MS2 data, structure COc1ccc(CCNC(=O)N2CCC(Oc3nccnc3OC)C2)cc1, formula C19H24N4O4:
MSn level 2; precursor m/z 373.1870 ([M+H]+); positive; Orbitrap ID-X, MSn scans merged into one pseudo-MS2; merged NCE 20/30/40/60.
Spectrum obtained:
70.0648 999
77.0385 235
79.0541 272
91.0541 250
103.0541 235
105.0697 389
135.0803 768
247.1441 538
